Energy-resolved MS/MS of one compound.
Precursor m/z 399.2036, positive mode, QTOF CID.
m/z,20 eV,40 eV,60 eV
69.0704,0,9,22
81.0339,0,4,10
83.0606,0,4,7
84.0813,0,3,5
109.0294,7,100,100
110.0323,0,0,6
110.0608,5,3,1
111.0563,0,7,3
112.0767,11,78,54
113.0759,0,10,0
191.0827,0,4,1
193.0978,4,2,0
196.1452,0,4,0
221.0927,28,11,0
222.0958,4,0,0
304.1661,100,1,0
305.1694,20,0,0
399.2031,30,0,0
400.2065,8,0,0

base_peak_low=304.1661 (C16H22N3O3+); base_peak_high=109.0294 (C6H5O2+)
- So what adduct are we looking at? [M+H]+
- Which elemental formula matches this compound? C21H26N4O4
- Putative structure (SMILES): O=C(c1ccc(Cn2ccccc2=O)o1)N1CCN(C(=O)N2CCCCC2)CC1
